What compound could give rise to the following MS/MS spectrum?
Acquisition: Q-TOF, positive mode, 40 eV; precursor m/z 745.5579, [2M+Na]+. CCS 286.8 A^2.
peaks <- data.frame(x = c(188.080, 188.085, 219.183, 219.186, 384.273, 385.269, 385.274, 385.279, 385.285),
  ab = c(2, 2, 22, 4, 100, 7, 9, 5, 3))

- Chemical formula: C20H35N5O
- Substructures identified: tertiary amine, urea, pyrazole
- Canonical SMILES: C1CN(CC2CCCCC2)CCN(C(=O)Nc2cnn(CC(C)C)c2)C1
